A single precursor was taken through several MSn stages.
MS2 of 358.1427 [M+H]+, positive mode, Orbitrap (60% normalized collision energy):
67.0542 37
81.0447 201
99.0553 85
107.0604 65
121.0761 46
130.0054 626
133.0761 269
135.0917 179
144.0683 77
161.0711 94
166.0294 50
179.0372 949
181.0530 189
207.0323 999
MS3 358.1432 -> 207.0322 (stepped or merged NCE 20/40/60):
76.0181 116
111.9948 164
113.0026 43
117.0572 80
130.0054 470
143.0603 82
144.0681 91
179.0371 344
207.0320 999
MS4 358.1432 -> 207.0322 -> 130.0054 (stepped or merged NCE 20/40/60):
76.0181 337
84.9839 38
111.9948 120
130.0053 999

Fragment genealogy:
C18H21ClN5O+ -(C8H13N3)-> C10H8ClN2O+
formula	C18H20ClN5O
smiles	CCc1nc2ccc(Cl)cn2c1C(=O)N1CCCC(c2ccn[nH]2)C1
